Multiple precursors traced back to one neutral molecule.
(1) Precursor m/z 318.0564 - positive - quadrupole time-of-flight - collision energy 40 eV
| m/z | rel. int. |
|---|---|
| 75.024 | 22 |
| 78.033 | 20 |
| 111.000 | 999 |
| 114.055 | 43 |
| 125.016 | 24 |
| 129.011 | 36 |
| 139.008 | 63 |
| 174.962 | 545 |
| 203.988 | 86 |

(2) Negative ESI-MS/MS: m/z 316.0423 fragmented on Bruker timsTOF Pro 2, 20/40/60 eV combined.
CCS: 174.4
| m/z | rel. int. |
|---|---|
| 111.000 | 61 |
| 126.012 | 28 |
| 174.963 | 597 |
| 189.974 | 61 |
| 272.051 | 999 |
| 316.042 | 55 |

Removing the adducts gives 317.0491 from 318.0564 as [M+H]+; 317.0496 from 316.0423 as [M-H]-.
Formula	C13H16ClNO4S
Fragments	from the [M-H]- precursor, 272.051 C12H15ClNO2S-; 189.974 C6H5ClNO2S-; 174.963 C6H4ClO2S-; 111.000 C6H4Cl-
Smiles	CCC1C(C(=O)O)CCN1S(=O)(=O)c1cccc(Cl)c1
